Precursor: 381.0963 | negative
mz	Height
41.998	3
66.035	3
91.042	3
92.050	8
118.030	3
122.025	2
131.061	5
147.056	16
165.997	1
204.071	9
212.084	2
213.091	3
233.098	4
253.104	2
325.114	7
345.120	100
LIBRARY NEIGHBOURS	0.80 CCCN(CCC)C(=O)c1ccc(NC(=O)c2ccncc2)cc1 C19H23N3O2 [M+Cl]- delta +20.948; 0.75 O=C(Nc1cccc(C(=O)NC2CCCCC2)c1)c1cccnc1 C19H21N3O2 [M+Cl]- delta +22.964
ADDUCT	[M+Cl]-
FORMULA	C14H20F2N4O2S
NAME	3,3-difluoro-N-[4-(trimethyl-S-aminosulfonimidoyl)phenyl]pyrrolidine-1-carboxamide
SMILES	CN=S(=O)(c1ccc(NC(=O)N2CCC(F)(F)C2)cc1)N(C)C
INSTRUMENT	Orbitrap ID-X
COLLISION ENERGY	stepped or merged NCE 15/20/60
